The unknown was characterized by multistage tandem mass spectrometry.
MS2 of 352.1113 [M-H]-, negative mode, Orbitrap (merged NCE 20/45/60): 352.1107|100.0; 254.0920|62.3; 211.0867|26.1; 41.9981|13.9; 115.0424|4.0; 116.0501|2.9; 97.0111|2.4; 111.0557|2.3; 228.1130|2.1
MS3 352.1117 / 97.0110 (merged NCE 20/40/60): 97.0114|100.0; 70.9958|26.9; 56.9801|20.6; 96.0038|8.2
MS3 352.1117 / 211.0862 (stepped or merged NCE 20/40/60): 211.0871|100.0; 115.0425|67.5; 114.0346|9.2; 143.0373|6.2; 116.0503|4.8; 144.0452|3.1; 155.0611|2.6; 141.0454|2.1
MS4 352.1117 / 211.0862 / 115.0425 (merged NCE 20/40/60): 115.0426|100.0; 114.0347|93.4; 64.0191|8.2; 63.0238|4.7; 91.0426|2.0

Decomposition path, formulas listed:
C19H18N3O2S-, minus C14H13N3O2 gives C5H5S-
C19H18N3O2S-, minus C6H7NOS gives C13H11N2O-, minus C5H6NO gives C8H5N-
- Formula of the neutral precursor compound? C19H19N3O2S
- Output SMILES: O=C(Cc1ccsc1)NC1CCN(C(=O)c2ccc3cc[nH]c3c2)C1
